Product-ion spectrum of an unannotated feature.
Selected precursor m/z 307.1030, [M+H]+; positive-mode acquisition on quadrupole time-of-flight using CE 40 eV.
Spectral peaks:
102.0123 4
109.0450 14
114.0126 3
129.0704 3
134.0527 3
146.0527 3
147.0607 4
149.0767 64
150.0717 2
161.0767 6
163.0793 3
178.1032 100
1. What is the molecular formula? C14H15FN4OS
2. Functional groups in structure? amide, tertiary amine, benzene ring, aryl fluoride
3. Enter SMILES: CC1c2ccc(F)cc2CCN1CC(=O)Nc1nncs1
